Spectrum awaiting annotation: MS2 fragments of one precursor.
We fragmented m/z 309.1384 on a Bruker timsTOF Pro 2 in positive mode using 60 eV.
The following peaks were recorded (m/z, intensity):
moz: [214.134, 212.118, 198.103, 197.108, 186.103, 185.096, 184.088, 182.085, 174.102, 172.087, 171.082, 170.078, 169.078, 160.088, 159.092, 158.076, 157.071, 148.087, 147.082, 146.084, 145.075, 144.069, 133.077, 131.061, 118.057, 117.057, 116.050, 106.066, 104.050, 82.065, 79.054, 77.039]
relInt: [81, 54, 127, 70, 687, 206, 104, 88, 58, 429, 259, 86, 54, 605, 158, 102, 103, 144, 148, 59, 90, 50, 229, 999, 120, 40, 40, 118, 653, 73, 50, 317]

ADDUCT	[M+H]+
FORMULA	C14H20N4O2S
GROUPS	aniline nitrogen, nitrile, sulfonamide, pyridine, piperidine
SMILES	Cc1cc(C)c(C#N)c(N2CCCC(NS(C)(=O)=O)C2)n1
NAME	N-[1-(3-cyano-4,6-dimethylpyridin-2-yl)piperidin-3-yl]methanesulfonamide
